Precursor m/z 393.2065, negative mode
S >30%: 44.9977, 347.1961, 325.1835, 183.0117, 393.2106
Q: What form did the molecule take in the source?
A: [M+Cl]-
Q: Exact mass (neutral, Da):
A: 358.2369
Q: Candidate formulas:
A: C11H32FN8O2P (+0.3 ppm), C20H30N4O2 (+0.6 ppm), C13H30N10S (-1.3 ppm), C15H33F3N4S (-2.0 ppm), C19H34O6 (+4.4 ppm); 16 CHNOPSFCl formulas within 5 ppm
Q: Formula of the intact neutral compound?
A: C20H30N4O2
Q: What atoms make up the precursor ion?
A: C20H30ClN4O2-
Q: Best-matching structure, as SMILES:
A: CN(C(=O)C1CC2(CCC2)C1)C1CCCN(C(=O)Cc2ccn[nH]2)CC1
Q: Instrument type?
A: Orbitrap ID-X
Q: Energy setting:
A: merged NCE 15/20/60
